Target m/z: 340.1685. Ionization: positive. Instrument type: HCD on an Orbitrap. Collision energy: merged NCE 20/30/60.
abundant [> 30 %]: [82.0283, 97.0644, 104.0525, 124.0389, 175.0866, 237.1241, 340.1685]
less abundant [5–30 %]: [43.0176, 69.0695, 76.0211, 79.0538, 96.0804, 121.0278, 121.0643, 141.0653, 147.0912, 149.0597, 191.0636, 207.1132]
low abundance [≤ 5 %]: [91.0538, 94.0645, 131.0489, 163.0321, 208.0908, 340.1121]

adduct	[M+H]+
formula	C16H25N3O3S
smiles	Cc1noc(C)c1C(=O)NCC1(N2CCSCC2)CCOCC1
